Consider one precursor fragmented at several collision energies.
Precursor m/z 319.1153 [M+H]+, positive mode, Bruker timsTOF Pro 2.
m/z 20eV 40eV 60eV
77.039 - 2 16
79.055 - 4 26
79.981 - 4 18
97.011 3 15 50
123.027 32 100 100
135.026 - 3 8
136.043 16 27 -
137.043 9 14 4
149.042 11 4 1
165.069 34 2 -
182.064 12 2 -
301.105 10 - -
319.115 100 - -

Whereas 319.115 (C13H23N2O3S2+) is the most intense fragment under gentle conditions, 123.027 (C7H7S+) prevails under harsh ones.
fragments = 182.064 C9H12NOS+; 165.069 C5H13N2O2S+; 149.042 C9H9S+; 136.043 C4H10NO2S+; 123.027 C7H7S+; 97.011 C5H5S+; 79.981 H2NO2S+
formula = C13H22N2O3S2
smiles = CCN(CC)S(=O)(=O)N1CC(CO)C(c2ccsc2)C1
